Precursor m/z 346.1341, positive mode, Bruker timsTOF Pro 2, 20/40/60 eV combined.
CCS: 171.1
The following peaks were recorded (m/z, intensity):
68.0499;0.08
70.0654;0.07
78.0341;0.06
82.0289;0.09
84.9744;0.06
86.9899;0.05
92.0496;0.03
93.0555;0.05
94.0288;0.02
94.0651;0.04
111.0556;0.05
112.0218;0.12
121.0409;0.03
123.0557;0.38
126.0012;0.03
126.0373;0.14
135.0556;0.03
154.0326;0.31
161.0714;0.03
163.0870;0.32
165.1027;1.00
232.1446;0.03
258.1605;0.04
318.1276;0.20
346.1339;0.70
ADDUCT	[M+H]+
FRAGMENTS	165.1027 C9H13N2O+; 163.0870 C9H11N2O+; 123.0557 C6H7N2O+
FORMULA	C16H19N5O2S
RDBE	10
SMILES	C1C(Oc2cccnc2N2CCCC2)CCN1C(=O)c1csnn1
NAME	2-(pyrrolidin-1-yl)-3-{[1-(1,2,3-thiadiazole-4-carbonyl)pyrrolidin-3-yl]oxy}pyridine
